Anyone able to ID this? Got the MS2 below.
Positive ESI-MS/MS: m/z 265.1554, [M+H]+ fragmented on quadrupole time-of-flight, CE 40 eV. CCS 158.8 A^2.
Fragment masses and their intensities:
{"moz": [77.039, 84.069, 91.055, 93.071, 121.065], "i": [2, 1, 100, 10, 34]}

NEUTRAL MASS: 264.1474
PRECURSOR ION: C14H21N2O3+
FRAGMENTS: 121.065 C8H9O+, 93.071 C7H9+, 91.055 C7H7+
DIAGNOSTIC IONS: 91.055 = benzyl/tropylium
FORMULA: C14H20N2O3
RDBE: 6
GROUPS: carboxylic acid; methoxy; tertiary amine; benzene ring; piperazine
SMILES: COc1ccccc1CN1CCN(CC(=O)O)CC1
